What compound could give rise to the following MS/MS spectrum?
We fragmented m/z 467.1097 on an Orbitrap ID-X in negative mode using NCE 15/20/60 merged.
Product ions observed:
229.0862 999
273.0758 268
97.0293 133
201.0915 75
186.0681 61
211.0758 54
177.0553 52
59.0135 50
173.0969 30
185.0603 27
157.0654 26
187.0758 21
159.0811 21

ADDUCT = [M+Cl]-
NEUTRAL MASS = 432.1420
FORMULA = C22H24O9
RDBE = 11
NP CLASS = Terpenoids / Sesquiterpenoids
SMILES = C=C1C(=O)OC2C1C(OC(=O)C(=CC)COC(C)=O)C(O)C(C)=C1C(=O)C3OC3(C)C12
